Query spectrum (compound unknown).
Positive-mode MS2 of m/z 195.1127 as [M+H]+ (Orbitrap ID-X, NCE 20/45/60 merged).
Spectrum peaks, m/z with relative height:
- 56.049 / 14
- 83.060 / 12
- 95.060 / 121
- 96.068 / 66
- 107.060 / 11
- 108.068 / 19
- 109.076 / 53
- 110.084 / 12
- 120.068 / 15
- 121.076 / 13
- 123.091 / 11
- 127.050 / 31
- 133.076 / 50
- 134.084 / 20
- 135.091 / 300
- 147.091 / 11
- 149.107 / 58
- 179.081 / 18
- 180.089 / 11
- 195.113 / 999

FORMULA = C10H14N2O2
GROUPS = carboxylic acid; imidazole
SMILES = Cc1cn2c(n1)C(C)CC(C(=O)O)C2
